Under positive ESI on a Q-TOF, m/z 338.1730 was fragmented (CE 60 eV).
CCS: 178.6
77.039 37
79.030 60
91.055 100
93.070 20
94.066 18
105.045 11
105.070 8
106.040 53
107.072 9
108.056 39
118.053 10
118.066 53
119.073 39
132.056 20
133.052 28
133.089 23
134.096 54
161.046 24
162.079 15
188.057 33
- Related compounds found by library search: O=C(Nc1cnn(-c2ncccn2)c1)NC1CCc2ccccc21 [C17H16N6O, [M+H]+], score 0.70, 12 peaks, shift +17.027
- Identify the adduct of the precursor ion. [M+H]+
- Neutral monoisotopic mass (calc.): 337.1651
- Which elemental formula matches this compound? C17H19N7O
- Write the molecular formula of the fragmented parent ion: C17H20N7O+
- Major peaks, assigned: 134.096 C9H12N+, 91.055 C7H7+, 79.030 C4H3N2+
- Best-matching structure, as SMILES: CN(C)c1cccc(CNC(=O)Nc2cnn(-c3ncccn3)c2)c1
- State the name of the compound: 1-{[3-(dimethylamino)phenyl]methyl}-3-[1-(pyrimidin-2-yl)-1H-pyrazol-4-yl]urea
